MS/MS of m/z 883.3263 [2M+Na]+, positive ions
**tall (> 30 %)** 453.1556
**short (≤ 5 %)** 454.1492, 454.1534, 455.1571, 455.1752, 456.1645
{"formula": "C21H26N4O4S", "instrument": "Bruker timsTOF Pro 2", "collision_energy": "40 eV", "ccs": "276.6"}
